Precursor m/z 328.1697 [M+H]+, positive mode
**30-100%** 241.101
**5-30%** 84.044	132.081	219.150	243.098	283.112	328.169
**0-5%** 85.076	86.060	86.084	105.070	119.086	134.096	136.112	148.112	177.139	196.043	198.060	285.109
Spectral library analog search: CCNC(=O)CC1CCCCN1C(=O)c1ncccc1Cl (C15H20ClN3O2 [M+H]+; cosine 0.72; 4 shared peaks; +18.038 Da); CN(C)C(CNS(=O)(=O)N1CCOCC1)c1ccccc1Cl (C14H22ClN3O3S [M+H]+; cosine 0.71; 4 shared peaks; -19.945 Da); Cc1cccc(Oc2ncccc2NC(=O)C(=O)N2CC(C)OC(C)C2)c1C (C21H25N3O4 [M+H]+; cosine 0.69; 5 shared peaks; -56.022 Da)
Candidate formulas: C15H25N3O3S (+2.3 ppm), C17H23F2NO3 (-6.7 ppm), C12H21N7O4 (-9.4 ppm); 35 CHNOPSFCl formulas within 10 ppm
What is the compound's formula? C15H25N3O3S
Q: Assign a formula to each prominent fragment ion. 283.112 C13H19N2O3S+, 241.101 C11H17N2O2S+, 196.043 C9H10NO2S+, 132.081 C9H10N+, 119.086 C9H11+, 86.060 C4H8NO+, 84.044 C4H6NO+
Please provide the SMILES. Cc1ccc(C(CNS(=O)(=O)N2CCOCC2)N(C)C)cc1
State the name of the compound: N-[2-(dimethylamino)-2-(4-methylphenyl)ethyl]morpholine-4-sulfonamide
Instrument: Bruker timsTOF Pro 2
Energy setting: 20 eV
CCS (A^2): 177.1
